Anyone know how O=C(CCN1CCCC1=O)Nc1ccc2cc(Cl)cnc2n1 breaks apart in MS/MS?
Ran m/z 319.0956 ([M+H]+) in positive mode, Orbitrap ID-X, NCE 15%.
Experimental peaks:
98.0599 56 C5H8NO+
140.0704 999 C7H10NO2+
180.0323 23 C8H7ClN3+
180.9841 33
234.0430 105 C11H9ClN3O+
319.0956 486 C15H16ClN4O2+
